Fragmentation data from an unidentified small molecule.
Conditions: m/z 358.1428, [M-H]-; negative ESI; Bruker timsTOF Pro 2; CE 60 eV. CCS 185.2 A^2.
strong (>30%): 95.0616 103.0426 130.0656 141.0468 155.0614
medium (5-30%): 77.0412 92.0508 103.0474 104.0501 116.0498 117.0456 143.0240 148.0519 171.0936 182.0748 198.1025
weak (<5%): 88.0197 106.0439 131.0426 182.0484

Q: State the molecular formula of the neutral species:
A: C19H17N7O
Q: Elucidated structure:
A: Cc1nn(-c2ccccc2)c(C)c1C(=O)Nc1cccc(-c2nnn[nH]2)c1
